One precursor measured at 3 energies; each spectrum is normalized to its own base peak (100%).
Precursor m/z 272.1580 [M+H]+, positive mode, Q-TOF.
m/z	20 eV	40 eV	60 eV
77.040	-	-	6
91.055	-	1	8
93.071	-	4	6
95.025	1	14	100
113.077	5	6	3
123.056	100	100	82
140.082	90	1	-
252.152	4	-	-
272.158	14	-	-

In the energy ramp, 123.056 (C6H7N2O+) starts as the base peak and 95.025 (C4H3N2O+) ends as it.
Anyone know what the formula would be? C13H19F2N3O. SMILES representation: CCn1cnc(C(=O)NC2(C)CCC(F)(F)CC2)c1.
